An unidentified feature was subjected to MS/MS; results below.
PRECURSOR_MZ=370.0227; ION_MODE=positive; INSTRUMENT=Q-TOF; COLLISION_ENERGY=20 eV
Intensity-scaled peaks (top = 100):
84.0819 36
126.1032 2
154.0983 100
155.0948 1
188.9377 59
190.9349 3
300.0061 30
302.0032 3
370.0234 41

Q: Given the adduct [M+H]+, what is the neutral mass? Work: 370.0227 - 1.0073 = 369.0154 Da.
The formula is C14H16BrN3O2S (+2.1 ppm, RDBE 8).
Diagnostic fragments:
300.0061 C12H15BrNOS+, loss of C2H2N2O
188.9377 C6H6BrS+, loss of C8H11N3O2
154.0983 C7H12N3O+, loss of C7H5BrOS
84.0819 C5H10N+, loss of C9H7BrN2O2S; tetrahydropyridinium (piperidine type)
Fragment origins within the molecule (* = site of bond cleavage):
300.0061 *C1CCCCN1C(=O)C(C)c1ccc(Br)s1
188.9377 *C(C)c1ccc(Br)s1
154.0983 *N1CCCCC1c1ncon1
84.0819 *C1CCCCN1*
On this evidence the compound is 2-(5-bromothiophen-2-yl)-1-[2-(1,2,4-oxadiazol-3-yl)piperidin-1-yl]propan-1-one (C14H16BrN3O2S), SMILES CC(C(=O)N1CCCCC1c1ncon1)c1ccc(Br)s1.
